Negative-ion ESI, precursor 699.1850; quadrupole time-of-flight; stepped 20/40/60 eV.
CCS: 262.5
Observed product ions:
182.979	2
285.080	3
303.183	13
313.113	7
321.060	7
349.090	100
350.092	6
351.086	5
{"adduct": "[2M-H]-", "formula": "C16H19ClN4OS", "precursor_ion": "C32H37Cl2N8O2S2-", "groups": "amide, tertiary amine, pyrrolidine, thiophene, pyrazole, aryl chloride", "smiles": "CC1CC(NC(=O)c2c[nH]nc2-c2ccc(Cl)s2)CN1C1CC1", "name": "3-(5-chlorothiophen-2-yl)-N-(1-cyclopropyl-5-methylpyrrolidin-3-yl)-1H-pyrazole-4-carboxamide"}
